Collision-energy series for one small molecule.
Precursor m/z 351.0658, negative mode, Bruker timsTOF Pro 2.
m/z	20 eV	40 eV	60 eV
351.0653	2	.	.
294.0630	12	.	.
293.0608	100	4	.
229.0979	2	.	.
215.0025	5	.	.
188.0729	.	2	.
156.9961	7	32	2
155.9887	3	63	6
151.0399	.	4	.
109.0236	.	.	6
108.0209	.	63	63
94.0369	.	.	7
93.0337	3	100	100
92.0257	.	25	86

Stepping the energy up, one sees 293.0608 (C13H13N2O4S-) lose its lead to 93.0337 (C6H5O-).
Question: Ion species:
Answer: [M-H]-
Question: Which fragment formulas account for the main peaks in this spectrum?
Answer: 293.0608 C13H13N2O4S-, 156.9961 C6H5O3S-, 155.9887 C6H4O3S-, 93.0337 C6H5O-, 92.0257 C6H4O-
Question: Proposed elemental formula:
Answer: C15H16N2O6S
Question: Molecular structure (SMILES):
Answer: Cc1noc(C2CC2)c1NS(=O)(=O)c1ccc(OCC(=O)O)cc1
Question: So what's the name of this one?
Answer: 2-{4-[(5-cyclopropyl-3-methyl-1,2-oxazol-4-yl)sulfamoyl]phenoxy}acetic acid
